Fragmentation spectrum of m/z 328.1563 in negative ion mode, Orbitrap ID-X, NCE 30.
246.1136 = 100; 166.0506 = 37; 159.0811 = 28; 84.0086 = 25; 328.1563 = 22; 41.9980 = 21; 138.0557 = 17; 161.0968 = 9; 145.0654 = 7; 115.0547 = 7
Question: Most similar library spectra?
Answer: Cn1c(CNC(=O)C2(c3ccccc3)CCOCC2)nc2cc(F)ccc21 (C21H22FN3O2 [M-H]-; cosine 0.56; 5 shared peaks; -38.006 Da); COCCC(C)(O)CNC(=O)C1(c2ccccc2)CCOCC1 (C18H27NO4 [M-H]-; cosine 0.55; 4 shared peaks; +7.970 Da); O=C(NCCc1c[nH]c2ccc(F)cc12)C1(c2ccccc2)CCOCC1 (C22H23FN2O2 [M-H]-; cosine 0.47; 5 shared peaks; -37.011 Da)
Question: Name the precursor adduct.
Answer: [M-H]-
Question: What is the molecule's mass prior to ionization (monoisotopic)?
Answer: 329.1627
Question: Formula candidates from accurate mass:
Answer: C14H26F3NO2S (-0.2 ppm), C12H20F5N5 (-0.9 ppm), C10H25FN5O4P (+2.3 ppm), C19H23NO4 (+2.6 ppm); 18 CHNOPSFCl formulas within 5 ppm
Question: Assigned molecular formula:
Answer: C19H23NO4
Question: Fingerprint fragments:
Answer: 41.9980 = cyanate
Question: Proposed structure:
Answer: O1CCC(C(=O)NCC(O)c2ccc(C)o2)(c2ccccc2)CC1
